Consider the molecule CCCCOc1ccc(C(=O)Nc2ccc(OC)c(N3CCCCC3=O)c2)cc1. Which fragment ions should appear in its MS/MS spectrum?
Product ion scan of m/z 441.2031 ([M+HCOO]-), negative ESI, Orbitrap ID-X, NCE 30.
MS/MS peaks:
Ion m/z	rel. int.	annotation
44.9976	33
380.1727	45	C22H24N2O4-
395.1966	100	C23H27N2O4-
